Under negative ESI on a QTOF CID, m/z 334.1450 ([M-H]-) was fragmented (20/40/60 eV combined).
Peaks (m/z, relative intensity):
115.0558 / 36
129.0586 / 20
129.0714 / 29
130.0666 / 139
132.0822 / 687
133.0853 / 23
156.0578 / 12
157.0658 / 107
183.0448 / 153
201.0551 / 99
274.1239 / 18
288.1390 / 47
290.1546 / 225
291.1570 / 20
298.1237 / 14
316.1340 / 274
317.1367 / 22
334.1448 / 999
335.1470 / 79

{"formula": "C21H21NO3", "smiles": "C1CCc2ccc(NC(=O)CC3(C(=O)O)Cc4ccccc4C3)cc21"}
